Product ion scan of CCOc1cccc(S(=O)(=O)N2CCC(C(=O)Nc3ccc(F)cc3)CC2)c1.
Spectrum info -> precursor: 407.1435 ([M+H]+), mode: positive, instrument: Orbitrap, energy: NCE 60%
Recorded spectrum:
weak (0-5%): 77.0382 / 93.0695 / 98.0597 / 103.0538 / 105.0443 / 111.0439 | medium (5-30%): 65.0382 / 82.0647 / 91.0539 / 95.0488 / 121.0645 / 149.0707 / 185.0267 | strong (30-100%): 139.0750
